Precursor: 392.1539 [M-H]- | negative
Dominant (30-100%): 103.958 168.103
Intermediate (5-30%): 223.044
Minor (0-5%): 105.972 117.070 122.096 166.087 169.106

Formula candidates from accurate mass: C20H27NO5S (+0.5 ppm), C21H29ClNO2P (-3.2 ppm), C16H27NO10 (-5.9 ppm), C14H27ClF3N3O4 (-7.7 ppm); 101 CHNOPSFCl formulas within 10 ppm
Composition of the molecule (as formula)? C20H27NO5S
Report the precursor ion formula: C20H26NO5S-
Please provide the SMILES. O=C(O)C1CC2CCCCC2N1C(=O)CS(=O)(=O)CCCc1ccccc1
What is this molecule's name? 1-[2-(3-phenylpropanesulfonyl)acetyl]-octahydro-1H-indole-2-carboxylic acid
Instrument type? Bruker timsTOF Pro 2
Energy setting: 60 eV
CCS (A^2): 193.0
